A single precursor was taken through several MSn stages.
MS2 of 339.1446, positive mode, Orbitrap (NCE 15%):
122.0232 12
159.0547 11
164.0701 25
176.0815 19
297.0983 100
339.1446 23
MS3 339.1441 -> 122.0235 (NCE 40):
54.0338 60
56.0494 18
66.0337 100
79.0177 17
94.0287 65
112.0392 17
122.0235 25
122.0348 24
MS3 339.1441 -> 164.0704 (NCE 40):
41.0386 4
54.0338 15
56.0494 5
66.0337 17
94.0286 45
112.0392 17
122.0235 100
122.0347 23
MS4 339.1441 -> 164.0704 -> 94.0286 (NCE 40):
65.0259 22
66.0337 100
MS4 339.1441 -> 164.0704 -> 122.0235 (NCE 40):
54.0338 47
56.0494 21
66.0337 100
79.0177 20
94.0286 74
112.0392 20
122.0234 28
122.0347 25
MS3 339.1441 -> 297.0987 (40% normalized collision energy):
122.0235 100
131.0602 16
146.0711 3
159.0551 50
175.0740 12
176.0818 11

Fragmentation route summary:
C18H19N4O3+ -(C12H15N3O)-> C6H4NO2+
C18H19N4O3+ -(C9H9N3O)-> C9H10NO2+ -(C4H6O)-> C5H4NO+
C18H19N4O3+ -(C9H9N3O)-> C9H10NO2+ -(C3H6)-> C6H4NO2+
C18H19N4O3+ -(C3H6)-> C15H13N4O3+
1. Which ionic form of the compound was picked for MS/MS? [M+H]+
2. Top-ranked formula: C18H18N4O3
3. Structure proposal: CC(C)Oc1ccc(C(=O)NCc2nccnc2-c2ccco2)cn1
